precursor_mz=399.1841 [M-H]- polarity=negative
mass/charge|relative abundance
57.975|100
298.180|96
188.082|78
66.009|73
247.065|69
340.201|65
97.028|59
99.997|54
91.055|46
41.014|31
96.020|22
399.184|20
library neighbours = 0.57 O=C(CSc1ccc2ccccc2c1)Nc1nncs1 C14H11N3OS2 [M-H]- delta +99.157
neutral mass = 400.1933
formula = C21H28N4O2S
precursor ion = C21H27N4O2S-
smiles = CC(C)C1CCC(C(=O)NC(Cc2ccccc2)C(=O)Nc2nncs2)CC1
name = N-)(2R)-1-oxo-3-phenyl-1-(1,3,4-thiadiazol-2-ylamino)propan-2-yl(-4-propan-2-ylcyclohexane-1-carboxamide
instrument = Orbitrap ID-X, MSn scans merged into one pseudo-MS2
collision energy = NCE 20/30/40/60 merged
